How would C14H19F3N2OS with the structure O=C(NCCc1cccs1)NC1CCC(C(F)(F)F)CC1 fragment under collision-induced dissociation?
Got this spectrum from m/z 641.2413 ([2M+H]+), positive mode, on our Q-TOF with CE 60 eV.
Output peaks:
+++ over 30% at m/z 111.027.
++ 5 to 30% at m/z 128.054 211.105.
+ up to 5% at m/z 113.023.
Collision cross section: 251.1
